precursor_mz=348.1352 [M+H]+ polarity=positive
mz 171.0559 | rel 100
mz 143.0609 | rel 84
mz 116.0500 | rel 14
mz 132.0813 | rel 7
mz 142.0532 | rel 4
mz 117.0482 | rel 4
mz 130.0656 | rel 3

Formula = C20H17N3O3
Fragments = 171.0559 C10H7N2O+, 143.0609 C9H7N2+, 142.0532 C9H6N2+, 132.0813 C9H10N+, 116.0500 C8H6N+
Smiles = C1(C(=O)O)Cc2ccccc2CN1C(=O)c1cccc(-n2cccn2)c1
Instrument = Bruker timsTOF Pro 2
Collision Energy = 40 eV
Ccs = 178.2
